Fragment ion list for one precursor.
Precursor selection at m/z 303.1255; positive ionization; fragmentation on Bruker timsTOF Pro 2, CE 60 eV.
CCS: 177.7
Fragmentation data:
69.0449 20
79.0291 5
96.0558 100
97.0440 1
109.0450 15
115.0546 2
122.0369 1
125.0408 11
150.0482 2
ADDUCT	[M+H]+
FORMULA	C15H15FN4O2
NAME	3-(8-fluoro-2,3,4,5-tetrahydro-1-benzoxepin-5-yl)-1-(pyrimidin-4-yl)urea
SMILES	O=C(Nc1ccncn1)NC1CCCOc2cc(F)ccc21
